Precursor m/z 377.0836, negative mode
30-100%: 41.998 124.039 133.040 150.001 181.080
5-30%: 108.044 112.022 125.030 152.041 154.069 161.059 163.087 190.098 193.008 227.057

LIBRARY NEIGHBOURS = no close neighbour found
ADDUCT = [M-H]-
CANDIDATE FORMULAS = C14H17ClF2N4O4 (+0.6 ppm), C26H10N4 (+0.9 ppm), C17H19ClN4O2S (-2.2 ppm); 81 CHNOPSFCl formulas within 5 ppm
FORMULA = C17H19ClN4O2S
FRAGMENTS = 181.080 C9H13N2S-; 150.001 C7H4NOS-; 41.998 CNO-
GROUPS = amide, tertiary amine, urea, benzene ring, thiophene, aryl chloride
SMILES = c1(NC(=O)Nc2ccc(Cl)cc2)sc2c(c1C(N)=O)CCN(CC)C2
NAME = PROTO-1
INSTRUMENT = Orbitrap ID-X
COLLISION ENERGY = 60% (normalized)
